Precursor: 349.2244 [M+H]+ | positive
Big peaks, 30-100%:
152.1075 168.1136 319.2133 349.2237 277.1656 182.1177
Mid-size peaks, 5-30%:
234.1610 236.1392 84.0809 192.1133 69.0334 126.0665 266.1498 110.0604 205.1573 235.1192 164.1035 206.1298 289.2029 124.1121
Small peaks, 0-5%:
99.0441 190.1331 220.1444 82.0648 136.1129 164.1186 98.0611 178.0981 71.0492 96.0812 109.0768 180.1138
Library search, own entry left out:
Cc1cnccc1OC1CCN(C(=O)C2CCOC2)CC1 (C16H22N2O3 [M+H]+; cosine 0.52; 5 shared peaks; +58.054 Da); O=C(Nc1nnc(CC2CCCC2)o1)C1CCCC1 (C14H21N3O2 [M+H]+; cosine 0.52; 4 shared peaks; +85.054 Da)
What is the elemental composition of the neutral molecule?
C18H28N4O3
double_bond_equivalents:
7
Propose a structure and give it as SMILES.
CC(C)N(C)c1cnn(C2CCCN(C(=O)C3(C)COC3)C2)c(=O)c1
Which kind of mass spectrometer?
Bruker timsTOF Pro 2
CE:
40 eV
Collision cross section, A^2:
185.1
